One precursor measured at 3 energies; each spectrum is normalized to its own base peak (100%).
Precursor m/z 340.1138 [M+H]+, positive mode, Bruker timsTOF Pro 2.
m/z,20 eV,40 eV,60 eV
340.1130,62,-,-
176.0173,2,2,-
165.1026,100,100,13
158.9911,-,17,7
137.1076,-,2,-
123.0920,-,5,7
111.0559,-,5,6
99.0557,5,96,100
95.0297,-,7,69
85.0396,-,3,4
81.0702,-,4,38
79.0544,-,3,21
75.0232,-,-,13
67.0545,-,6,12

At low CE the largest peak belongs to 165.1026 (C9H13N2O+); by high CE, 99.0557 (C4H7N2O+) is largest.
Fragments	165.1026 C9H13N2O+; 158.9911 C6H4FO2S+; 99.0557 C4H7N2O+; 95.0297 C6H4F+; 81.0702 C6H9+; 79.0544 C6H7+; 75.0232 C6H3+; 67.0545 C5H7+
Formula	C15H18FN3O3S
Smiles	c1(F)ccccc1S(=O)(=O)NC1CCC(Cc2nnc(C)o2)C1
